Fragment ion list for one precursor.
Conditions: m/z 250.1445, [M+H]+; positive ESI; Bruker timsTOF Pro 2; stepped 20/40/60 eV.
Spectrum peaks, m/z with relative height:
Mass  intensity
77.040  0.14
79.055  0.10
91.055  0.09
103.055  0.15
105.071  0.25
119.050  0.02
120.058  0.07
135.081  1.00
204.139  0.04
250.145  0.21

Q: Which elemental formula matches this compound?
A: C14H19NO3
Q: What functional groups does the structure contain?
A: carboxylic acid; methoxy; tertiary amine; benzene ring; pyrrolidine
Q: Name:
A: 1-[2-(4-methoxyphenyl)ethyl]pyrrolidine-2-carboxylic acid
Q: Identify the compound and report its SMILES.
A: COc1ccc(CCN2CCCC2C(=O)O)cc1
